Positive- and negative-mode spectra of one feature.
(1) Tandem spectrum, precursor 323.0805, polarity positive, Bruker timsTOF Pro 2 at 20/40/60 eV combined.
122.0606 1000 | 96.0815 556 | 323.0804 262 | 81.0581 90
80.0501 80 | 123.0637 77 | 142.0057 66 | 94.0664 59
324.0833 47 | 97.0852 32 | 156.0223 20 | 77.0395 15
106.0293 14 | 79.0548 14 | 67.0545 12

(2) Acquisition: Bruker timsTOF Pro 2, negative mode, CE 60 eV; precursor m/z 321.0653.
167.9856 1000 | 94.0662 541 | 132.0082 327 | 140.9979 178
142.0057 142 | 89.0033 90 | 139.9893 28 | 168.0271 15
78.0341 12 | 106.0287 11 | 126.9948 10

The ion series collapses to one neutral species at 322.0732 from 323.0805 as [M+H]+, 322.0726 from 321.0653 as [M-H]-.
Formula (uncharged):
C15H15ClN2O4
Which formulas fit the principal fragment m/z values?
from the [M+H]+ precursor, 142.0057 C6H5ClNO+; 122.0606 C7H8NO+; 96.0815 C6H10N+; 81.0581 C5H7N+; 80.0501 C5H6N+
Canonical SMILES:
O=C(Nc1ccc(OCC(=O)O)c(Cl)c1)c1cc(C)[nH]c1C
